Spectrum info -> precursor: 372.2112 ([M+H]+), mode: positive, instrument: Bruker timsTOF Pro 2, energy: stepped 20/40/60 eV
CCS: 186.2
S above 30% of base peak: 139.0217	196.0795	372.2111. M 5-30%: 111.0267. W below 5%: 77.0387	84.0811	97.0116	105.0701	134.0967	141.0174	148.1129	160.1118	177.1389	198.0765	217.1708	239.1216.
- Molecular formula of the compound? C21H29N3OS
- Give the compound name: 3-ethyl-N-[3-(4-methyl-2-phenylpiperazin-1-yl)propyl]thiophene-2-carboxamide
- What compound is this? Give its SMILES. CN1CCN(CCCNC(=O)c2sccc2CC)C(c2ccccc2)C1
